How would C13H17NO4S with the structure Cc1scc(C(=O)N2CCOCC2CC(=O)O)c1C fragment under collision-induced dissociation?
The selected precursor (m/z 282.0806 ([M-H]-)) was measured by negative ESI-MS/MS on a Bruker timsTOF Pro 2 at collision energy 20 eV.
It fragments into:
111.027:6 155.017:4 180.048:10 198.058:3 238.091:100 282.082:92
CCS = 168.2
